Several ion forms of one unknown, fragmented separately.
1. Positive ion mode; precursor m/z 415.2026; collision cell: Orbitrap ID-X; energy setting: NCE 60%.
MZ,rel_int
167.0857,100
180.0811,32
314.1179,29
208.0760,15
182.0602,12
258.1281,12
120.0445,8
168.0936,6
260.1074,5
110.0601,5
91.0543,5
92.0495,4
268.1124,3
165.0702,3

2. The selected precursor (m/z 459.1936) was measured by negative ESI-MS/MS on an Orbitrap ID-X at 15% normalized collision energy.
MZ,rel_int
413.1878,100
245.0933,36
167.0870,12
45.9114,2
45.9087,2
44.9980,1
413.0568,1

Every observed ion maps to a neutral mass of 414.1953 from 415.2026 as [M+H]+, 414.1954 from 459.1936 as [M+HCOO]-.
Formula	C26H26N2O3
Fragments	from the [M+H]+ precursor, 314.1179 C21H16NO2+; 258.1281 C19H16N+; 208.0760 C14H10NO+; 180.0811 C13H10N+; 167.0857 C13H11+
Smiles	O=C(NCC1CCCO1)c1cccc(NC(=O)C(c2ccccc2)c2ccccc2)c1
